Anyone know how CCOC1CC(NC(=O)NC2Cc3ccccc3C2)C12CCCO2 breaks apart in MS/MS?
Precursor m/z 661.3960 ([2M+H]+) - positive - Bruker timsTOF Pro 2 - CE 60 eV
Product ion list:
strong (>30%): 121.030 126.093 180.101
